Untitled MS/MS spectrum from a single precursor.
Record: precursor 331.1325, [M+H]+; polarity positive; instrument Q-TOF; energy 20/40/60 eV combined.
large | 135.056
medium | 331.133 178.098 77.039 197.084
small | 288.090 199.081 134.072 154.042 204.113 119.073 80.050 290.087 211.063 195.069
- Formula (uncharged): C17H19ClN4O
- What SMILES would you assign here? O=C(c1n[nH]c2c1CCC2)N1CCN(c2ccc(Cl)cc2)CC1
